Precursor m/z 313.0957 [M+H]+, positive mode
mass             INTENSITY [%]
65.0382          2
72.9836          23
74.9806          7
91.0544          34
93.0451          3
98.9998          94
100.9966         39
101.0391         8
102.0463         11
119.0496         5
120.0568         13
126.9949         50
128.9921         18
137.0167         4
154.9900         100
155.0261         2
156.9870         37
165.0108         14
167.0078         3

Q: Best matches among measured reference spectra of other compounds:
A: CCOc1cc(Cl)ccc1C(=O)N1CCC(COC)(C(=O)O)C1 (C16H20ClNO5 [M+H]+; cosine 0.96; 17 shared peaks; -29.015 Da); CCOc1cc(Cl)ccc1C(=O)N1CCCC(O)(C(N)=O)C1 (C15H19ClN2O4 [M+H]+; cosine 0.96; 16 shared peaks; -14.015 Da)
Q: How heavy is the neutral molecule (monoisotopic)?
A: 312.0877
Q: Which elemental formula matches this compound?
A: C14H17ClN2O4
Q: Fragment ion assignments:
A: 165.0108 C9H6ClO+, 154.9900 C7H4ClO2+, 126.9949 C6H4ClO+, 119.0496 C8H7O+, 102.0463 C8H6+, 101.0391 C8H5+, 98.9998 C5H4Cl+, 91.0544 C7H7+
Q: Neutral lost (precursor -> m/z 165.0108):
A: C5H12N2O3
Q: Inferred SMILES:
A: CCOc1cc(Cl)ccc1C(=O)N1CCC(O)(C(N)=O)C1
Q: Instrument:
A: Bruker timsTOF Pro 2
Q: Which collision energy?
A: 60 eV
Q: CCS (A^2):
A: 169.6
